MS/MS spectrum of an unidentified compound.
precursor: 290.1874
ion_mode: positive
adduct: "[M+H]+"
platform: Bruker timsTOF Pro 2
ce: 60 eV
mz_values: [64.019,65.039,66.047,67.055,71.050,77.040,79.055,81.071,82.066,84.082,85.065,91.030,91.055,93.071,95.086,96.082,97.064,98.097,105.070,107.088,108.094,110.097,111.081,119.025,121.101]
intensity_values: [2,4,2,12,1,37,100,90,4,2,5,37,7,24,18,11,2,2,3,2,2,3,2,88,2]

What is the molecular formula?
C16H23N3O2
Structure, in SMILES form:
CCC1(CC)C(NC(=O)c2c[nH]c(C#N)c2)C(C)C1OC
